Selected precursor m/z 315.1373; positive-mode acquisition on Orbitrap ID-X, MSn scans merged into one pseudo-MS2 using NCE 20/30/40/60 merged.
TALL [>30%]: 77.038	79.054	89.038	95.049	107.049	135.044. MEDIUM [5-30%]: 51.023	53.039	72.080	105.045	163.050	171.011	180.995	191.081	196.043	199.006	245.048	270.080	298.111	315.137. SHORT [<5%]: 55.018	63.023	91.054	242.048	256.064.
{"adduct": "[M+H]+", "candidate_formulas": "C14H22N2O4S (0.0 ppm), C9H23ClN6O2S (+2.7 ppm), C11H23FN2O5S (-3.7 ppm), C15H23FN2S2 (+4.3 ppm), C9H17F3N6O3 (-4.5 ppm); 22 CHNOPSFCl formulas within 5 ppm", "formula": "C14H22N2O4S", "smiles": "CCOC(=O)Cc1cccc(S(=O)(=O)NC(C)CCN)c1"}
